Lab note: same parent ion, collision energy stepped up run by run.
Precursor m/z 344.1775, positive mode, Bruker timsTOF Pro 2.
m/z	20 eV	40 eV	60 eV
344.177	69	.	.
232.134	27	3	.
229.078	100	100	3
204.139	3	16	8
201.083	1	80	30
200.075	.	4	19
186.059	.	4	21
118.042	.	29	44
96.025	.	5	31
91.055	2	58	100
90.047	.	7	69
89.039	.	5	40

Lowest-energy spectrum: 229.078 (C13H10FN2O+) on top. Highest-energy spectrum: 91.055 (C7H7+) on top.
ADDUCT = [M+H]+
FRAGMENTS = 232.134 C14H18NO2+, 229.078 C13H10FN2O+, 201.083 C12H10FN2+, 200.075 C12H9FN2+, 96.025 C5H3FN+, 91.055 C7H7+
FORMULA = C19H22FN3O2
SMILES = CC1CN(C(=O)c2ccc(CNc3ccc(F)cn3)cc2)CC(C)O1
NAME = N-{[4-(2,6-dimethylmorpholine-4-carbonyl)phenyl]methyl}-5-fluoropyridin-2-amine
